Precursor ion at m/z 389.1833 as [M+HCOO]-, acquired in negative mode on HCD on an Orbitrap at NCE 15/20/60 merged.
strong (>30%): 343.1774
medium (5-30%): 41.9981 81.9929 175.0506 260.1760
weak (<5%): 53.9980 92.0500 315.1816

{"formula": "C18H24N4O3", "groups": "amide; lactam; tertiary amine; benzene ring; piperidine", "smiles": "CN1CCC(CCNC(=O)c2ccc3c(c2)NC(=O)CNC3=O)CC1", "name": "N-[2-(1-methylpiperidin-4-yl)ethyl]-2,5-dioxo-2,3,4,5-tetrahydro-1H-1,4-benzodiazepine-8-carboxamide"}
